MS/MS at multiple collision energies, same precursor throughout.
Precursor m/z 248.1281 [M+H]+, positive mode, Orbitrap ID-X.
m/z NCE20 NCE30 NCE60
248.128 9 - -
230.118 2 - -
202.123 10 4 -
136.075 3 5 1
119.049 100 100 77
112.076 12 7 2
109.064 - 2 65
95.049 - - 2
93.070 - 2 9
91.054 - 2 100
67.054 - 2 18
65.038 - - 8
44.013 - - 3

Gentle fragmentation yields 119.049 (C8H7O+) as the main ion, while stronger fragmentation makes 91.054 (C7H7+) the main ion.
Annotated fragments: 119.049 C8H7O+; 112.076 C6H10NO+; 91.054 C7H7+; 67.054 C5H7+
So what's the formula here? C14H17NO3
What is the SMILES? Cc1cccc(C(=O)NC2CCC(C(=O)O)C2)c1
